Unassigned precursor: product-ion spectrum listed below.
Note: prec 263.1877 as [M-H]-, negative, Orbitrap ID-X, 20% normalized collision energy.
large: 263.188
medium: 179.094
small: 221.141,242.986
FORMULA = C14H24N4O
SMILES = CC(C)CC(C)n1nccc1NC(=O)N1CC(C)C1
